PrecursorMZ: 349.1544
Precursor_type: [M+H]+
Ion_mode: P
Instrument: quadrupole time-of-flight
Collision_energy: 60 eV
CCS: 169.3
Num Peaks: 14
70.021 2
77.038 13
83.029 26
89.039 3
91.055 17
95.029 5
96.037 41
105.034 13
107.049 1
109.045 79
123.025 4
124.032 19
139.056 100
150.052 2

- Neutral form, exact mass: 348.1461
- Formula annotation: C16H20F4N2O2
- Which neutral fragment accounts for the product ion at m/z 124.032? C9H16F3N2O
- Give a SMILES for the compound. COc1cccc(CN2CC(NC(C)=O)CCC2C(F)(F)F)c1F
